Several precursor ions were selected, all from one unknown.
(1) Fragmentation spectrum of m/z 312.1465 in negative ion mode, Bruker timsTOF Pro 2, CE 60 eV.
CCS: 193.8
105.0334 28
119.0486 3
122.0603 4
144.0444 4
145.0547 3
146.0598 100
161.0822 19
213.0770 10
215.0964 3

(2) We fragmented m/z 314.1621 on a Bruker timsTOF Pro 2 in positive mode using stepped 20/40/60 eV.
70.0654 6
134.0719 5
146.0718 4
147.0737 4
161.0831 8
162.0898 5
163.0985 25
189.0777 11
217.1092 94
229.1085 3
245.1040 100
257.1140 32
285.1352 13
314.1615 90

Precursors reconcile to 313.1538 from 312.1465 as [M-H]-, 313.1548 from 314.1621 as [M+H]+.
Formula	C16H19N5O2
Fragments	from the [M+H]+ precursor, 285.1352 C15H17N4O2+; 245.1040 C12H13N4O2+; 217.1092 C11H13N4O+; 189.0777 C9H9N4O+; 163.0985 C8H11N4+
Smiles	Cc1nn(C)c2ncc(NC(=O)C3CC(=O)N(C4CC4)C3)cc12
